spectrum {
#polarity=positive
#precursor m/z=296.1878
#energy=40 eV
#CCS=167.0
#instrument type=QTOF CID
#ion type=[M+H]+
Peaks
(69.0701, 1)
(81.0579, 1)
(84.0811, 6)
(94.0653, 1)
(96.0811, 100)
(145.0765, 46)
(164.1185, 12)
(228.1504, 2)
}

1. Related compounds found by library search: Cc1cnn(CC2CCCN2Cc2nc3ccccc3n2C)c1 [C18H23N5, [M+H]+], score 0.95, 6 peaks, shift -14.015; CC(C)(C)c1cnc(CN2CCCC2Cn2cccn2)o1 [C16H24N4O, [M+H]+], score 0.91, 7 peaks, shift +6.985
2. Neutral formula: C17H21N5
3. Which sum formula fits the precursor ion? C17H22N5+
4. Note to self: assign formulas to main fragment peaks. 164.1185 C9H14N3+; 145.0765 C9H9N2+; 96.0811 C6H10N+; 84.0811 C5H10N+
5. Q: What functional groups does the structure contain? tertiary amine, benzene ring, pyrrolidine, imidazole, pyrazole
6. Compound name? 1-methyl-2-({2-[(1H-pyrazol-1-yl)methyl]pyrrolidin-1-yl}methyl)-1H-1,3-benzodiazole
7. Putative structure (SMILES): Cn1c(CN2CCCC2Cn2cccn2)nc2ccccc21
